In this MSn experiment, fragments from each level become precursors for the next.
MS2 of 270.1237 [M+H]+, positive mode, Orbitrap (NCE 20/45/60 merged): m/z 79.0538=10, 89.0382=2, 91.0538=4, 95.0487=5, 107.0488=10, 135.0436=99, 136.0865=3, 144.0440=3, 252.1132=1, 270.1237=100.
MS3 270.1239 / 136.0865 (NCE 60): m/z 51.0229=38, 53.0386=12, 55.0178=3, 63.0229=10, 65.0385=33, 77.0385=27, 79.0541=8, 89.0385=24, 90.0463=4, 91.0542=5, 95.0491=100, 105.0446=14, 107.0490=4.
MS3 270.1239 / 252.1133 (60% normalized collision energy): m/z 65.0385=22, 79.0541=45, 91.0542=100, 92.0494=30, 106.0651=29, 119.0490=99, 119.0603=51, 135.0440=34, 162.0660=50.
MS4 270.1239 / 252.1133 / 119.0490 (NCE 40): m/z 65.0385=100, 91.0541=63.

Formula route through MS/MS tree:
C15H16N3O2+, minus C8H6O2 gives C7H10N3+
C15H16N3O2+, minus H2O gives C15H14N3O+, minus C7H7N3 gives C8H7O+
1. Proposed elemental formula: C15H15N3O2
2. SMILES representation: O=C(O)c1cccc(CNc2ncnc3c2CCC3)c1
